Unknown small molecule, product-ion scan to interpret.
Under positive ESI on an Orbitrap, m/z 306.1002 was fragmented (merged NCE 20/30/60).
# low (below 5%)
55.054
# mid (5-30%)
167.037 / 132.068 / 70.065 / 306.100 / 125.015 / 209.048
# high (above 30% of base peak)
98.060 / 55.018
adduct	[M+H]+
formula	C15H16ClN3O2
smiles	c1(Cl)cccc(Cc2noc(CC3CCCC(=O)N3)n2)c1
